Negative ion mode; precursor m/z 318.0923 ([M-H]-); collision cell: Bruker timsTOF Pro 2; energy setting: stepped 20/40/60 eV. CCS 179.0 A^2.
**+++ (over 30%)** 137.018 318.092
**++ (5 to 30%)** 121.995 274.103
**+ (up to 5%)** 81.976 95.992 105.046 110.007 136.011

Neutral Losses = CO2 (carbon dioxide) to 274.103
Formula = C15H17N3O3S
Rdbe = 9
Groups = carboxylic acid; amide; pyrrolidine; imidazole; thiazole
Smiles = Cc1cn2cc(C(=O)N3CC(C(=O)O)C(C4CC4)C3)sc2n1
